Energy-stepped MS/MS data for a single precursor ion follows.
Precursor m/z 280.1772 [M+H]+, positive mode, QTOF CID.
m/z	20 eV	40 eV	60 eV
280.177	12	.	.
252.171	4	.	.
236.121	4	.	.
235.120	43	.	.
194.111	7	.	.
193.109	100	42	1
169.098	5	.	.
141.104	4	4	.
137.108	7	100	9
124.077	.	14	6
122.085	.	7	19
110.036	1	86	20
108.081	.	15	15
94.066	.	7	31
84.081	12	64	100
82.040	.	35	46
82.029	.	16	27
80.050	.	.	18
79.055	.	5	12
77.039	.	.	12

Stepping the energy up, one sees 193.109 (C9H13N4O+) lose its lead to 84.081 (C5H10N+).
fragments: 235.120 C11H15N4O2+, 193.109 C9H13N4O+, 137.108 C8H13N2+, 124.077 C7H10NO+, 122.085 C7H10N2+, 110.036 C4H4N3O+, 108.081 C7H10N+, 94.066 C6H8N+
formula: C13H21N5O2
smiles: CCNC(=O)CC1CCCCN1C(=O)c1cnnn1C
